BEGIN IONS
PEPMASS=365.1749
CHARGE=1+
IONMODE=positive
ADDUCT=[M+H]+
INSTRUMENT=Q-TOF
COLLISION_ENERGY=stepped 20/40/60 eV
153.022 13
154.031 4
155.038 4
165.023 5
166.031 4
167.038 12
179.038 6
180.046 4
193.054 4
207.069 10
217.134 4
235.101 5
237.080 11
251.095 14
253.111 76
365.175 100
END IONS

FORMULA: C18H25ClN4O2
SMILES: C1(CO)CCN(c2ccc(Cl)cc2NCc2nc(CCC)no2)CC1
